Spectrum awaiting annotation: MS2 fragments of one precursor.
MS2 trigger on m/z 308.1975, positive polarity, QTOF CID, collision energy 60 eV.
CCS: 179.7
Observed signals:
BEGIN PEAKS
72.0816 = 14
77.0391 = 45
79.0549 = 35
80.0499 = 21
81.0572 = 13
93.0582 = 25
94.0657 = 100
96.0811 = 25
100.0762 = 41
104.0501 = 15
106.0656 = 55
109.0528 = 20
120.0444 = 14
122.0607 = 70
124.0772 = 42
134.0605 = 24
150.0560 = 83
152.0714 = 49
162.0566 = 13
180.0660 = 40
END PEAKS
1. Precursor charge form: [M+H]+
2. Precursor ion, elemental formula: C16H26N3O3+
3. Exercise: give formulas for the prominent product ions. 150.0560 C8H8NO2+; 122.0607 C7H8NO+; 94.0657 C6H8N+
4. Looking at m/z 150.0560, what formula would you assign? C8H8NO2+
5. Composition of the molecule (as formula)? C16H25N3O3
6. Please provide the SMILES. CC1CN(C(=O)c2coc(C3CCOCC3)n2)CC(C)N1C
